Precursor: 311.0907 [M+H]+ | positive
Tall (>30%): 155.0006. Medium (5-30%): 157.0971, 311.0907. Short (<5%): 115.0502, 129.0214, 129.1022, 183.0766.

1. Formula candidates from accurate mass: C13H15ClN4O3 (+0.5 ppm), C10H15F5O5 (-1.7 ppm), C7H18F3N4O2PS (-1.9 ppm), C9H16F2N6S2 (-3.8 ppm), C8H15ClF4N4O2 (+4.7 ppm); 32 CHNOPSFCl formulas within 5 ppm
2. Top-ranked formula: C13H15ClN4O3
3. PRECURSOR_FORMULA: C13H16ClN4O3+
4. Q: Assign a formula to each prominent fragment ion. 157.0971 C7H13N2O2+, 155.0006 C6H4ClN2O+
5. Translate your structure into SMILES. CC(C)N1C(=O)CC(NC(=O)Nc2cncc(Cl)c2)C1=O
6. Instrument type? Orbitrap ID-X
7. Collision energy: NCE 20
